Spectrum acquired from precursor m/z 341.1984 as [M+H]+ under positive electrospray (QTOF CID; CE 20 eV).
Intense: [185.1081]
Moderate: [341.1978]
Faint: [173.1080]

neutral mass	340.1899
candidate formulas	C19H24N4O2 (+3.5 ppm), C14H30FN2O4P (-4.7 ppm), C12H21FN10O (+8.1 ppm), C13H29FN4O3S (-9.7 ppm); 36 CHNOPSFCl formulas within 10 ppm
formula	C19H24N4O2
name	N1-[(2-cyclopropyl-1-methyl-1H-1,3-benzodiazol-5-yl)methyl]-N'1,N'1-dimethylcyclopropane-1,1-dicarboxamide
smiles	CN(C)C(=O)C1(C(=O)NCc2ccc3c(c2)nc(C2CC2)n3C)CC1
